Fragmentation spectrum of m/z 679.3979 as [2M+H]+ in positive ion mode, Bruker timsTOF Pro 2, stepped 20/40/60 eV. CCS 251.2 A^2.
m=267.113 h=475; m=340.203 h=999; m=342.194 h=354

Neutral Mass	339.1947
Formula	C20H25N3O2
Smiles	Cc1ccc(CC(=O)Nc2ccc(C)c(C(=O)N(C)C(C)C)c2)cn1
Name	N,2-dimethyl-5-[2-(6-methylpyridin-3-yl)acetamido]-N-(propan-2-yl)benzamide
